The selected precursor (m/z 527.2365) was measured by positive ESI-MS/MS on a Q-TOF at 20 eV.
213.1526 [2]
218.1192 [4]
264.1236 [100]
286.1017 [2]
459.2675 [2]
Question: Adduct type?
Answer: [2M+H]+
Question: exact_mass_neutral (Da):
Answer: 263.1158
Question: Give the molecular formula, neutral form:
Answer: C14H17NO4
Question: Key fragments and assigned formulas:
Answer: 264.1236 C14H18NO4+; 218.1192 C13H16NO2+
Question: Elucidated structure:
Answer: O=C(O)C1CC2CCCCC2N1C(=O)c1ccco1
Question: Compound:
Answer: 1-(furan-2-carbonyl)-octahydro-1H-indole-2-carboxylic acid
